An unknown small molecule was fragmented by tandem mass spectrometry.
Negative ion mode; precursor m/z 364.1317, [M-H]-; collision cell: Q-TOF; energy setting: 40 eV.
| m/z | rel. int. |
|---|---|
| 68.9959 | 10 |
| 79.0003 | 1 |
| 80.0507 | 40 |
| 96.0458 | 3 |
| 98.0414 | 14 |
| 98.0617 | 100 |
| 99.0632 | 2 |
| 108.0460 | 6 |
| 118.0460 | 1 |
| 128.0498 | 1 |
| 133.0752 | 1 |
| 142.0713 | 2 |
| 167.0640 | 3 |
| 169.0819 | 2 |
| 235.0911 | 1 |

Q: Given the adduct [M-H]-, what is the neutral mass? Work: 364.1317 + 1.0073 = 365.1390 Da.
Formula: C15H22F3N3O2S, +1.4 ppm, RDBE 5 (one of 86 candidates at 10 ppm).
Main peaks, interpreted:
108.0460 C6H6NO-, loss of C9H15F3N2OS
98.0617 C5H8NO-, loss of C10H13F3N2OS
80.0507 C5H6N-, loss of C10H15F3N2O2S
68.9959 CF3-, loss of C14H21N3O2S
The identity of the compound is Cc1nc(CC(C)C)c(NC(=O)N2CCOC(C(F)(F)F)C2C)s1, formula C15H22F3N3O2S.
